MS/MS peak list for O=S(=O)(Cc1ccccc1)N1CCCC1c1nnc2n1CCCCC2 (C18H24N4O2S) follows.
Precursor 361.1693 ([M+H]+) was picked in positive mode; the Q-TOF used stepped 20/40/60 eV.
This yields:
**DOMINANT [30-100%]** 91.0547 [C7H7+]; 228.1503; 361.1705 [C18H25N4O2S+]
**INTERMEDIATE [5-30%]** 138.1032 [C7H12N3+]; 160.1127; 163.0986 [C8H11N4+]; 164.1190 [C9H14N3+]
**MINOR [0-5%]** 96.0560 [C4H6N3+]; 151.1110; 162.1036 [C9H12N3+]; 177.1235; 178.1241; 205.1452 [C11H17N4+]; 297.2081
CCS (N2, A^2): 178.8
